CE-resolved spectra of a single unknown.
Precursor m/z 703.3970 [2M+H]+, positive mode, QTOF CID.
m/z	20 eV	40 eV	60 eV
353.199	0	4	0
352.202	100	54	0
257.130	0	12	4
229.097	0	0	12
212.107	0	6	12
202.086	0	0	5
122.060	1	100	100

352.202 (C21H26N3O2+) dominates at low energy and 122.060 (C7H8NO+) at high energy.
{"fragments": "352.202 C21H26N3O2+, 257.130 C15H17N2O2+, 229.097 C13H13N2O2+, 212.107 C14H14NO+, 122.060 C7H8NO+", "formula": "C21H25N3O2", "smiles": "COc1ccc2[nH]cc(C3CCN(C(=O)c4c(C)ccn4C)CC3)c2c1"}
